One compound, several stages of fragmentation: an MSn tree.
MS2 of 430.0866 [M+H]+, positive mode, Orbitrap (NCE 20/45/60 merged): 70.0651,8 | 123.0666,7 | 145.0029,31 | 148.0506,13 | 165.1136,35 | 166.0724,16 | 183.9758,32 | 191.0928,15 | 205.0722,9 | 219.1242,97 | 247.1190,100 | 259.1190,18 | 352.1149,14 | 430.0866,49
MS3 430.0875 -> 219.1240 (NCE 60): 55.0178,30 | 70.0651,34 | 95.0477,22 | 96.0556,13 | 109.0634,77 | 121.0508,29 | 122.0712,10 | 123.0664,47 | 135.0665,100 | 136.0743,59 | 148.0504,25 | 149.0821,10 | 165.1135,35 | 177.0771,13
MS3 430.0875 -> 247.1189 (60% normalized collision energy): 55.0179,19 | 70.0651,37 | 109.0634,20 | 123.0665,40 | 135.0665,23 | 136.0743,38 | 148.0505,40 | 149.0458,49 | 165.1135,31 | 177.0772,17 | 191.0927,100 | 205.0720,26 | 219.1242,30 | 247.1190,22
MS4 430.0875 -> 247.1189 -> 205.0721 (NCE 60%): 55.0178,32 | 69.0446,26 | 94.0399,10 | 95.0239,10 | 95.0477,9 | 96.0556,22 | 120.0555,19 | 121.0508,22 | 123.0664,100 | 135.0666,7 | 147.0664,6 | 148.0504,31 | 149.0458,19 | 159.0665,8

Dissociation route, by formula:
C19H21BrN5O2+ -(C8H6BrNO)-> C11H15N4O+
C19H21BrN5O2+ -(C7H6BrN)-> C12H15N4O2+ -(C3H6)-> C9H9N4O2+
Formula	C19H20BrN5O2
Smiles	O=C(Nc1cncnc1N1CCCC1)C1CC(=O)N(c2cccc(Br)c2)C1
Name	1-(3-bromophenyl)-5-oxo-N-[4-(pyrrolidin-1-yl)pyrimidin-5-yl]pyrrolidine-3-carboxamide
